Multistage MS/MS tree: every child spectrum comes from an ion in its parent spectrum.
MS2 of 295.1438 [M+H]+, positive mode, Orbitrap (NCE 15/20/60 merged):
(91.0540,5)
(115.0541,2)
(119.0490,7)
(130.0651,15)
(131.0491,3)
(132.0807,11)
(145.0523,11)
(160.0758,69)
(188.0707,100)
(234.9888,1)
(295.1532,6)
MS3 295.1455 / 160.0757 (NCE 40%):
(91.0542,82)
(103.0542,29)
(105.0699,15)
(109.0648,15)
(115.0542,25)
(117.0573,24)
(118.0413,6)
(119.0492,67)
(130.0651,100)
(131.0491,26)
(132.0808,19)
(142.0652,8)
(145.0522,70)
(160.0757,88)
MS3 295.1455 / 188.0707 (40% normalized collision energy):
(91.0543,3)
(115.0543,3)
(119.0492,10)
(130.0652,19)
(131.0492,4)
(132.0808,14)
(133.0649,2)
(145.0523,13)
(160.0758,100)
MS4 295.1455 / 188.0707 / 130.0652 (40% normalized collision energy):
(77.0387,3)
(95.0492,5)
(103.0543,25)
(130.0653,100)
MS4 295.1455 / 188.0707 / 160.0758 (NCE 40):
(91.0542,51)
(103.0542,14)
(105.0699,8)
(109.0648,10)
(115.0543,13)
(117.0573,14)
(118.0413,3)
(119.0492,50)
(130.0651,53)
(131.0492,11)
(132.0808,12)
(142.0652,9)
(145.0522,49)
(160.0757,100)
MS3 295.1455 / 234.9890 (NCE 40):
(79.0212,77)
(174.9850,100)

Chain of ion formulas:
C18H19N2O2+, minus C8H9NO gives C10H10NO+
C18H19N2O2+, minus C7H9N gives C11H10NO2+, minus C2H2O2 gives C9H8N+
C18H19N2O2+, minus C7H9N gives C11H10NO2+, minus CO gives C10H10NO+
- Molecular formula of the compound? C18H18N2O2
- Identify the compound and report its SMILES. O=C(CN1CCc2ccccc2C1=O)NCc1ccccc1
